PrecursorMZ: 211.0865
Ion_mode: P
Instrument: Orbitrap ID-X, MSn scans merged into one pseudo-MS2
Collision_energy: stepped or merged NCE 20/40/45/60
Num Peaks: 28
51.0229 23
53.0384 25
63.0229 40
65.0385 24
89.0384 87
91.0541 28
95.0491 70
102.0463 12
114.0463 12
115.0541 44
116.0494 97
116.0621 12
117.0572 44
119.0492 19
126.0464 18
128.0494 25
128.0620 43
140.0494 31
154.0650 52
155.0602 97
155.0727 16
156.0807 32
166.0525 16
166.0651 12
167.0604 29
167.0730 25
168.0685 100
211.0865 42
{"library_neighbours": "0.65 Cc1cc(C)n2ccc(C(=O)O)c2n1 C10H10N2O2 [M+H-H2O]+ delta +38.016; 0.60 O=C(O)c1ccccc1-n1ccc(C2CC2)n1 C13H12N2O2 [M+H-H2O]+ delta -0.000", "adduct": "[M+H-H2O]+", "candidate_formulas": "C13H12N2O2 (-0.4 ppm), C10H16ClF3 (+2.3 ppm), C6H12N8S (-3.4 ppm), C8H15F3N2S (-4.5 ppm); 7 CHNOPSFCl formulas within 5 ppm", "formula": "C13H12N2O2", "fragments": "168.0685 C11H8N2+, 167.0604 C11H7N2+, 155.0602 C10H7N2+, 154.0650 C11H8N+, 140.0494 C10H6N+", "rdbe": "9", "smiles": "O=C(O)c1cc(C2CC2)nn1-c1ccccc1"}
